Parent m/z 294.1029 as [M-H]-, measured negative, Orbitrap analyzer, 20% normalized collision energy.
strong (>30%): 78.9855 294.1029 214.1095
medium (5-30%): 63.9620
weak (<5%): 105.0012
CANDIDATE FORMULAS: C12H17N5O2S (-0.4 ppm), C10H11F2N9 (-1.3 ppm), C13H23Cl2NO2 (-1.4 ppm), C12H14F5N3 (-2.1 ppm); 14 CHNOPSFCl formulas within 5 ppm
FORMULA: C12H17N5O2S
GROUPS: sulfone; pyrimidine
SMILES: n1cnc2nc(CCC)cc(N3CC(S(C)(=O)=O)C3)n12
